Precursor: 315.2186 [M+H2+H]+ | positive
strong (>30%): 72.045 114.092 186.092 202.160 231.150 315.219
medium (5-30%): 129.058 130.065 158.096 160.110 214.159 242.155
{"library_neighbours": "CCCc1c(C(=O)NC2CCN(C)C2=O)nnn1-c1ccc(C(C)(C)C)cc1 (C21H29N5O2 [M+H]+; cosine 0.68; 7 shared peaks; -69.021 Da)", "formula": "C18H24N4O", "fragments": "186.092 C12H12NO+; 158.096 C11H12N+; 130.065 C9H8N+; 129.058 C9H7N+", "smiles": "CCn1ncc2c1CCCC2NCc1ccc(C(=O)NC)cc1", "instrument": "Bruker timsTOF Pro 2", "collision_energy": "stepped 20/40/60 eV", "ccs": "183.5"}
